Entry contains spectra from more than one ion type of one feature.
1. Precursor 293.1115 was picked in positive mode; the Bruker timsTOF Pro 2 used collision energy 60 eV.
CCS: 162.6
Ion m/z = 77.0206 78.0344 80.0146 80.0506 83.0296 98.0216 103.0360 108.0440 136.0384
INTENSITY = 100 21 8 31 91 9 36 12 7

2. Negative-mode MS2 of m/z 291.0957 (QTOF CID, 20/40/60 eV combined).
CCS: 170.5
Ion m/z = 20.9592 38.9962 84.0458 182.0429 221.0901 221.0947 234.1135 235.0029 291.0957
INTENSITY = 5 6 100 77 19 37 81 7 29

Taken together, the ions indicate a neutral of 292.1042 from 293.1115 as [M+H]+, 292.1030 from 291.0957 as [M-H]-.
1. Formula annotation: C12H15F3N2O3
2. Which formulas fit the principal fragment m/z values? from the [M-H]- precursor, 221.0947 C11H13N2O3-, 221.0901 C12H11F2N2-, 182.0429 C6H7F3NO2-, 84.0458 C4H6NO-
3. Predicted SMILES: CCC(NC(=O)c1cc(C2CC2)no1)C(O)C(F)(F)F
